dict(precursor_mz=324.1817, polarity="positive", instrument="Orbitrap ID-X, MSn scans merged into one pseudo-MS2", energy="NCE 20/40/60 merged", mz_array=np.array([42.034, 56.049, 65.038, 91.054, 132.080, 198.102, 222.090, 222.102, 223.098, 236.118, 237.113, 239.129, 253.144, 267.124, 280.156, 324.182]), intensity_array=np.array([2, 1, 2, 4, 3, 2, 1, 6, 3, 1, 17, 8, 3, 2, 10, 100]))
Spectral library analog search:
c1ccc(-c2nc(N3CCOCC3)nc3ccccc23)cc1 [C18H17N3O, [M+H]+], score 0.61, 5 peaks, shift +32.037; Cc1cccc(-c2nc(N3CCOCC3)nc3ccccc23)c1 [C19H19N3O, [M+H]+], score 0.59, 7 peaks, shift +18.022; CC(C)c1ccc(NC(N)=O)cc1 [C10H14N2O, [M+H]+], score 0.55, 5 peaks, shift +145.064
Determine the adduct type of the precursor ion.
[M+H]+
Elemental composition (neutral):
C18H21N5O
Formula, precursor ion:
C18H22N5O+
What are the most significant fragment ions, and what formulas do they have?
280.156 C16H18N5+, 239.129 C14H15N4+, 237.113 C14H13N4+, 223.098 C13H11N4+, 222.102 C14H12N3+, 91.054 C7H7+
Losses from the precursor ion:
C4H9NO (morpholine) to 237.113
Detected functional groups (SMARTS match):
benzene ring, morpholine, pyrazole
Proposed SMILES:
Cc1ccc(-n2nc3c(N4CCOCC4)nnc(C)c3c2C)cc1
